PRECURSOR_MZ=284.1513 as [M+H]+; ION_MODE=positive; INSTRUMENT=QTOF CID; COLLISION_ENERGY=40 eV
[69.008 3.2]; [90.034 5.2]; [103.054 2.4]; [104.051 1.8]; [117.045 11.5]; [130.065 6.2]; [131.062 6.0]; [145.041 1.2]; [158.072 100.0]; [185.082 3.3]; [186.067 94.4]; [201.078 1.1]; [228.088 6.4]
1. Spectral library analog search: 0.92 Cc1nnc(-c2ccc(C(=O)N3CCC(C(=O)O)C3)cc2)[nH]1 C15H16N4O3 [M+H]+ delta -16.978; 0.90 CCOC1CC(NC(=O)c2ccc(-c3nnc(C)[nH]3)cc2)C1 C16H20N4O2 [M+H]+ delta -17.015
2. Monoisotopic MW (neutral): 283.1433
3. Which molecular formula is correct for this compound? C15H17N5O
4. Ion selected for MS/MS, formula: C15H18N5O+
5. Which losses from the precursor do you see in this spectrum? C4H8 (butene) to 228.088
6. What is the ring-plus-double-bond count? 10
7. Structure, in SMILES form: Cc1nnc(-c2ccc(-c3nc(C(C)(C)C)no3)cc2)[nH]1
